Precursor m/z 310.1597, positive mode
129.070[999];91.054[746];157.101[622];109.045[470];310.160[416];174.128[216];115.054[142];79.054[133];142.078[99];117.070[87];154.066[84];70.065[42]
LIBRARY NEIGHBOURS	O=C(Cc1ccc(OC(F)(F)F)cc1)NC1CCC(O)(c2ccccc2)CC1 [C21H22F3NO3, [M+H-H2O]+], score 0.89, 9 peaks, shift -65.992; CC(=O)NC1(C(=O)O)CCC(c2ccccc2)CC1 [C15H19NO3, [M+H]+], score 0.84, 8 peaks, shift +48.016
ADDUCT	[M+H]+
NEUTRAL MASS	309.1529
CANDIDATE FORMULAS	C10H18F3N7O (-0.2 ppm), C12H24FN3O3S (+0.6 ppm), C20H20FNO (-1.5 ppm), C15H20F5N (+2.7 ppm), C7H19F4N7O2 (-3.9 ppm); 14 CHNOPSFCl formulas within 5 ppm
FORMULA	C20H20FNO
FRAGMENTS	157.101 C12H13+; 129.070 C10H9+; 91.054 C7H7+
DIAGNOSTIC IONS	109.045 = fluorobenzyl, 91.054 = benzyl/tropylium
RDBE	11
SMILES	O=C(Cc1ccc(F)cc1)N1CC2(CC(c3ccccc3)C2)C1
INSTRUMENT	Orbitrap ID-X
COLLISION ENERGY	30% (normalized)
